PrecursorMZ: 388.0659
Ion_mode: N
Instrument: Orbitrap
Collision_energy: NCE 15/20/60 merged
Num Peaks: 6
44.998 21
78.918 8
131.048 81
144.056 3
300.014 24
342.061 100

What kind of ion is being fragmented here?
[M+HCOO]-
Formula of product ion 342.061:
C17H17BrN3-
Any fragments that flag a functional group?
78.918 = bromide
Which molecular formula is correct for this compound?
C17H18BrN3
double_bond_equivalents:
10
Compound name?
N-[(4-BROMOPHENYL)METHYL]-1-(PROPAN-2-YL)-1H-1,3-BENZODIAZOL-2-AMINE
Candidate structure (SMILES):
CC(C)n1c(NCc2ccc(Br)cc2)nc2ccccc21
